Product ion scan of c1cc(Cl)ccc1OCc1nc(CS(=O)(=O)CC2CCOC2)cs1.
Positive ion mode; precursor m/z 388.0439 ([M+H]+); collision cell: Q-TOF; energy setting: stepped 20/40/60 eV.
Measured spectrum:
strong (>30%): 238.009 111.012 388.044 112.021
medium (5-30%): 110.006 83.050 261.049 141.010 210.014 113.020 203.040 196.079 70.996 202.033
weak (<5%): 205.029 204.021
